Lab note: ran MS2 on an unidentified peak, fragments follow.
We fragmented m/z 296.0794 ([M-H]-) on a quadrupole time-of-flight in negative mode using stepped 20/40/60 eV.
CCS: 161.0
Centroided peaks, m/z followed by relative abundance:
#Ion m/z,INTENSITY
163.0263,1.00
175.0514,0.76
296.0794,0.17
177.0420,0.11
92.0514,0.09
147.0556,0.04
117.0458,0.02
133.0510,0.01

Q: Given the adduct [M-H]-, what is the neutral mass? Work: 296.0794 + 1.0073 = 297.0867 Da.
10 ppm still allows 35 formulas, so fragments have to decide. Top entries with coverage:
C14H11N5O3 +1.6 ppm, 100%
C11H12FN5O4 -2.2 ppm, 100%
C12H16N3O4P -3.9 ppm, 100%
C13H16ClN3O3 -4.5 ppm, 100%
C9H12ClN9O +4.5 ppm, 100%
Candidate C14H11N5O3 preferred (+1.6 ppm, RDBE 12); candidates such as C11H12FN5O4 achieve the same coverage only with more heteroatom kinds.
Fragments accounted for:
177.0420 C7H5N4O2-, loss of C7H5NO
163.0263 C6H3N4O2-, loss of C8H7NO
92.0514 C6H6N-, loss of C8H4N4O3
Cleaved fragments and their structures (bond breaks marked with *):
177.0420 *Cn1c(-c2cnccn2)noc1=O
163.0263 *n1c(-c2cnccn2)noc1=O
92.0514 *Nc1ccccc1
Our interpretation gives 2-[5-oxo-3-(pyrazin-2-yl)-4,5-dihydro-1,2,4-oxadiazol-4-yl]-N-phenylacetamide (C14H11N5O3): O=C(Cn1c(-c2cnccn2)noc1=O)Nc1ccccc1
